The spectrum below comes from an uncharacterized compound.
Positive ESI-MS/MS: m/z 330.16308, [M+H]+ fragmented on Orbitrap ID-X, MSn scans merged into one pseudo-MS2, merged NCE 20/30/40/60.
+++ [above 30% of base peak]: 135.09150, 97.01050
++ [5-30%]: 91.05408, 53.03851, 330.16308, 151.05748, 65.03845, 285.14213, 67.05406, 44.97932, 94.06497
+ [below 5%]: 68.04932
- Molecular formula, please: C18H23N3OS
- Which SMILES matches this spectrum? Cn1nc(CNC(=O)C2(c3cccs3)CCCC2)cc1C1CC1
